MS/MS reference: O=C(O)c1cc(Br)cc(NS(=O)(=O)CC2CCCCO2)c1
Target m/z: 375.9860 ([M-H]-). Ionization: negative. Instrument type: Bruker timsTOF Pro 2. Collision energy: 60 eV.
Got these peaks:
MZ:
78.9178, 89.0260, 90.0338, 103.0402, 168.9534, 169.9585
rel. int.:
100, 9, 3, 3, 2, 6
CCS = 264.7
